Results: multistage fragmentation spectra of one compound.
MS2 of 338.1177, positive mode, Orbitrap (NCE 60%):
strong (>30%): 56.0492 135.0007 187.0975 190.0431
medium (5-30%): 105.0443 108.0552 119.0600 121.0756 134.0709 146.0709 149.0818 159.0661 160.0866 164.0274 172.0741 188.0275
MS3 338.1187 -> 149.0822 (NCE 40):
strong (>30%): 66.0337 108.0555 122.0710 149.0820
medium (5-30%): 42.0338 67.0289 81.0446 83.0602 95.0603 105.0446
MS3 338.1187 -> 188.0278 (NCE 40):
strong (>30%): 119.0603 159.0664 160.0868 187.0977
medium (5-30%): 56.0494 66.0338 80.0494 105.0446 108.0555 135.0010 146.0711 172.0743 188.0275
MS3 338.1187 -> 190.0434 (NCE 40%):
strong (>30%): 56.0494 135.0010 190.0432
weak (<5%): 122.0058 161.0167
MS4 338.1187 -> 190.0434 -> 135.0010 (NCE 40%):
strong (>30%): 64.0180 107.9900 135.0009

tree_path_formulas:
C16H16N7S+ -(C9H7N3S)-> C7H9N4+
C16H16N7S+ -(C7H10N4)-> C9H6N3S+
C16H16N7S+ -(C7H8N4)-> C9H8N3S+ -(C3H5N)-> C6H3N2S+
Precursor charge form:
[M+H]+
What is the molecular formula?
C16H15N7S
Which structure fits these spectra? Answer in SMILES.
Cc1cc(NC2CN(c3ncnc4ccsc34)C2)n2nccc2n1
What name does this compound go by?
N-{5-methylpyrazolo[1,5-a]pyrimidin-7-yl}-1-{thieno[3,2-d]pyrimidin-4-yl}azetidin-3-amine
